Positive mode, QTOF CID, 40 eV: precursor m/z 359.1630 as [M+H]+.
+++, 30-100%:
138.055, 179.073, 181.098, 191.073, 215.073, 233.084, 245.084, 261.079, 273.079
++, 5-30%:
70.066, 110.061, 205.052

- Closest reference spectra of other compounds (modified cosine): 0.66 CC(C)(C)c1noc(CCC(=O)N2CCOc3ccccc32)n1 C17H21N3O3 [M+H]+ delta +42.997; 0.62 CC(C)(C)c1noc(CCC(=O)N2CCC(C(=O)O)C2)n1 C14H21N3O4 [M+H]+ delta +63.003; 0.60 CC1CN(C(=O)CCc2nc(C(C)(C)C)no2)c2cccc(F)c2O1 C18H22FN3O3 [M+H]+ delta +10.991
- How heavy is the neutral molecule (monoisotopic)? 358.1554
- Molecular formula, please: C17H19FN6O2
- Which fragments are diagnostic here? 70.066 = pyrrolinium (proline/pyrrolidine immonium)
- Resolved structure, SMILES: CN1CC(N2CC(C(=O)Nc3ccn(-c4ncccc4F)n3)CC2=O)C1
- Which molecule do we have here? N-[1-(3-fluoropyridin-2-yl)-1H-pyrazol-3-yl]-1-(1-methylazetidin-3-yl)-5-oxopyrrolidine-3-carboxamide
